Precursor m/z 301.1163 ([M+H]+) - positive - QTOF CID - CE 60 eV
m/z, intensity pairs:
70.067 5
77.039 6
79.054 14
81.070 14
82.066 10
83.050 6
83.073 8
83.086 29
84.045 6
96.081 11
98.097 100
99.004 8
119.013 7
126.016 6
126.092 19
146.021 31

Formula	C14H15F3N2O2
Name	2-(azepan-1-yl)-2-oxo-N-(3,4,5-trifluorophenyl)acetamide
Smiles	O=C(Nc1cc(F)c(F)c(F)c1)C(=O)N1CCCCCC1
